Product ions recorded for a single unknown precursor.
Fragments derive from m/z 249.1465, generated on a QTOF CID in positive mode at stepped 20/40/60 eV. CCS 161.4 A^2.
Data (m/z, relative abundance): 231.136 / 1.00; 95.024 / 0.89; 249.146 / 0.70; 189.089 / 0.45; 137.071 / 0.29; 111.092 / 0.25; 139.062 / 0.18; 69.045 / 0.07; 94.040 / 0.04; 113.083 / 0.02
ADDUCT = [M+H]+
FORMULA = C11H16N6O
SMILES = CCCn1cc(C(=O)Nc2nc(C)n(C)n2)cn1
NAME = N-(1,5-dimethyl-1H-1,2,4-triazol-3-yl)-1-propyl-1H-pyrazole-4-carboxamide
